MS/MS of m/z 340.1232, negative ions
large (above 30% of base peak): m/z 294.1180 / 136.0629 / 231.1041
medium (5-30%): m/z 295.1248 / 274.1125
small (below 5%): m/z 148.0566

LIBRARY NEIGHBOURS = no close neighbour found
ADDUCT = [M+HCOO]-
FORMULA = C13H15F2N5O
NEUTRAL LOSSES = CH2O2 (formic acid from the adduct) to 294.1180
SMILES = CC(NC(=O)NCc1ncnn1C)c1ccc(F)cc1F
INSTRUMENT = Bruker timsTOF Pro 2
COLLISION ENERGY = 20 eV
CCS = 175.4
